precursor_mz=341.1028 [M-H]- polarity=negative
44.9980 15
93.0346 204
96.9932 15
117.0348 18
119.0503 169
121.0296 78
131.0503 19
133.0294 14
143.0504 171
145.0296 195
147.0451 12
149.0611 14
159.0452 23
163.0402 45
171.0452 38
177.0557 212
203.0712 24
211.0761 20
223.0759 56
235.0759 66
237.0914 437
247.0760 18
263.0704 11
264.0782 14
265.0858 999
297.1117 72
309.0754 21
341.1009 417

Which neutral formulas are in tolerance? C14H25Cl2FN2S (+0.4 ppm), C19H18O6 (-0.8 ppm), C13H19N4O5P (+2.3 ppm), C17H18ClF3N2 (-2.9 ppm); 42 CHNOPSFCl formulas within 5 ppm. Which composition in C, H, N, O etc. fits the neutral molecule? C19H18O6. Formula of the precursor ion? C19H17O6-. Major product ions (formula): 265.0858 C17H13O3-; 237.0914 C16H13O2-; 177.0557 C10H9O3-; 145.0296 C9H5O2-; 93.0346 C6H5O-. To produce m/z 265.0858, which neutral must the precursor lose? C2H4O3. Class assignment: Benzenoids > Phenols > 1-hydroxy-2-unsubstituted benzenoids. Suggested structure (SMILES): COC(=O)C1C(c2ccc(O)cc2)C(C(=O)O)C1c1ccc(O)cc1. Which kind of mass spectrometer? Orbitrap ID-X. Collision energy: 30% (normalized).
